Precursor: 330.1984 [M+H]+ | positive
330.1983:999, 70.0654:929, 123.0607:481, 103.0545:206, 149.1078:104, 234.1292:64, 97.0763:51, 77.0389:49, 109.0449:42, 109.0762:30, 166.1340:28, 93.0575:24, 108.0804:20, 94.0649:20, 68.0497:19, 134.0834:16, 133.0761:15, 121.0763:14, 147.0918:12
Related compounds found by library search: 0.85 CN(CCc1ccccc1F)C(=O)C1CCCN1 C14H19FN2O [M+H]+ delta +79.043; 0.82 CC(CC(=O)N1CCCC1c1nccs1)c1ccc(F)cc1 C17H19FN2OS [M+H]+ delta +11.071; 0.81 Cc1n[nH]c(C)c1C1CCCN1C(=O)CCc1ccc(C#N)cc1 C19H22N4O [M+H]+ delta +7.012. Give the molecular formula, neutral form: C19H24FN3O. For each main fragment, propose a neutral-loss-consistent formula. 123.0607 C8H8F+, 103.0545 C8H7+, 70.0654 C4H8N+. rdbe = 9. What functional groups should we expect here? amide, benzene ring, pyrrolidine, pyrazole, aryl fluoride. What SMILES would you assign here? Cc1n[nH]c(C)c1C1CCCN1C(=O)CC(C)c1ccc(F)cc1. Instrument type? Bruker timsTOF Pro 2. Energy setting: stepped 20/40/60 eV. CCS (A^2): 173.3.
